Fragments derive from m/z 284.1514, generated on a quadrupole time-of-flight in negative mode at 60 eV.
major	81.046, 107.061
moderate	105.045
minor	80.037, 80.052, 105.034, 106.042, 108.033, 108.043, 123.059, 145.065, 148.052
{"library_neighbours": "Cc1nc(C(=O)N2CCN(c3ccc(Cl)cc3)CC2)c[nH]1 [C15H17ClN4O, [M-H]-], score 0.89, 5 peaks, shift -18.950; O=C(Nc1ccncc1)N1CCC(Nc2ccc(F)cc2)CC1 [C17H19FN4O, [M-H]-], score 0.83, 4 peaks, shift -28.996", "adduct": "[M-H]-", "candidate_formulas": "C15H27NS2 (+0.6 ppm), C15H19N5O (-1.0 ppm), C12H20FN5O2 (-5.0 ppm), C8H24N5O4P (+7.3 ppm), C9H21F2N5O3 (-9.0 ppm); 14 CHNOPSFCl formulas within 10 ppm", "formula": "C15H19N5O", "fragments": "107.061 C6H7N2-; 105.045 C6H5N2-; 81.046 C4H5N2-", "groups": "amide, pyridine, piperazine, imidazole", "smiles": "Cc1ccnc(N2CCN(C(=O)c3c[nH]c(C)n3)CC2)c1"}
